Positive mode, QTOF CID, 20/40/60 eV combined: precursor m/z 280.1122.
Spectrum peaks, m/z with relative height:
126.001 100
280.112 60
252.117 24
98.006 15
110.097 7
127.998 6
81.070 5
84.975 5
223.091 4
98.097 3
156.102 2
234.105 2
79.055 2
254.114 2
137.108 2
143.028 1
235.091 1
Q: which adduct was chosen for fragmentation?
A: [M+H]+
Q: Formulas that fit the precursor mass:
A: C10H18FN3O3S (-1.3 ppm), C13H17N3O2S (+2.8 ppm), C12H19ClFNO3 (+4.2 ppm); 24 CHNOPSFCl formulas within 10 ppm
Q: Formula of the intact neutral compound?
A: C13H17N3O2S
Q: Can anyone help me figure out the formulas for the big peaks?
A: 252.117 C12H18N3OS+; 223.091 C11H15N2OS+; 126.001 C5H4NOS+; 110.097 C7H12N+; 98.006 C4H4NS+; 81.070 C6H9+
Q: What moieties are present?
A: amide, lactam, piperazine, thiazole
Q: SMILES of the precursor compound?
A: Cc1nc(C(=O)N2CC(=O)NC3CCCCC32)cs1
Q: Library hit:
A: 4-(2-methyl-1,3-thiazole-4-carbonyl)-decahydroquinoxalin-2-one
